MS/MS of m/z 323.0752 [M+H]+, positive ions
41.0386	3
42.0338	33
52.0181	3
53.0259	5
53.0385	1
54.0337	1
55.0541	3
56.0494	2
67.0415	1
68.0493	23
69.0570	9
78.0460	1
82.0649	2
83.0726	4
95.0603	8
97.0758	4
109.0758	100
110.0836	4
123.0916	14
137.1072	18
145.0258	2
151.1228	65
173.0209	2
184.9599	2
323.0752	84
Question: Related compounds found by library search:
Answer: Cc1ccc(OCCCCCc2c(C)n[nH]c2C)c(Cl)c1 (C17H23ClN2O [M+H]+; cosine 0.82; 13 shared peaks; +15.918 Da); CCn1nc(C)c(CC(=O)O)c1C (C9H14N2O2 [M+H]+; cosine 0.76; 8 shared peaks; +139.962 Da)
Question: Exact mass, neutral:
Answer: 322.0681
Question: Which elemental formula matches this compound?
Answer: C15H19BrN2O
Question: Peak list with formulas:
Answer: 151.1228 C9H15N2+; 137.1072 C8H13N2+; 123.0916 C7H11N2+; 110.0836 C6H10N2+; 109.0758 C6H9N2+; 97.0758 C5H9N2+; 95.0603 C5H7N2+; 55.0541 C4H7+
Question: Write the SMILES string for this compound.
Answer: c1(CCCCOc2ccc(Br)cc2)c(C)n[nH]c1C
Question: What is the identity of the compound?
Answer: 4-[4-(4-bromophenoxy)butyl]-3,5-dimethyl-1H-pyrazole
Question: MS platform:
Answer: Orbitrap ID-X, MSn scans merged into one pseudo-MS2
Question: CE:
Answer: NCE 20/30/40/45/60 merged
